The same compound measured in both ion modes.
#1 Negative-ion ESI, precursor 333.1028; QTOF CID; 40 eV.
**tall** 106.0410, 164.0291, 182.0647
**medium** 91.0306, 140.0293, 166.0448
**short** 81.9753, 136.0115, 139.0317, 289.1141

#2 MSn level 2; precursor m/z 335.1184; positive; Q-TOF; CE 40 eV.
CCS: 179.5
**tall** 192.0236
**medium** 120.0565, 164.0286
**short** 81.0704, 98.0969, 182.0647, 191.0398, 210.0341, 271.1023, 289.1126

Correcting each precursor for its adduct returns 334.1101 from 333.1028 as [M-H]-, 334.1111 from 335.1184 as [M+H]+.
Formula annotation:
C15H18N4O3S
MS2 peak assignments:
from the [M+H]+ precursor, 192.0236 C8H6N3OS+, 164.0286 C7H6N3S+
Q: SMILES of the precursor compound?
Cn1cc(-c2nc(C(=O)NC3(C(=O)O)CCCCC3)cs2)cn1
